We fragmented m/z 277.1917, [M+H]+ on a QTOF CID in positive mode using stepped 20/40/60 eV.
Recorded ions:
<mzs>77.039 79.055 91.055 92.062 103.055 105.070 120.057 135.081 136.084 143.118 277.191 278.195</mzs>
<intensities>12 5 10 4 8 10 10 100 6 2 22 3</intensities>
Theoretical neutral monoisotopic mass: 276.1838. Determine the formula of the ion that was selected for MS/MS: C16H25N2O2+. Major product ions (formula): 135.081 C9H11O+, 120.057 C8H8O+, 77.039 C6H5+. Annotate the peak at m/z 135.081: C9H11O+. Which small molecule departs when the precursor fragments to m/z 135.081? C7H14N2O. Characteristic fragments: 91.055 = benzyl/tropylium; 77.039 = phenyl. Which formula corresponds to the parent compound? C16H24N2O2. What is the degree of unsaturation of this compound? 6. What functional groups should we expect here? amide, methoxy, tertiary amine, benzene ring, piperidine. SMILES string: COc1cc(CN2CCCC(CC(N)=O)C2)ccc1C.
